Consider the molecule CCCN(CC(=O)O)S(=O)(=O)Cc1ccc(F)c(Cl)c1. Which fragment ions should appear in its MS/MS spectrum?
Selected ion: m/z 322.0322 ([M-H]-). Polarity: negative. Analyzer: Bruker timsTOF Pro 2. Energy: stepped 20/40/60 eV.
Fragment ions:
5-30%: 79.957, 186.997, 242.075, 278.042. >30%: 116.072, 143.007, 206.969, 322.032.
Collision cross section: 167.1
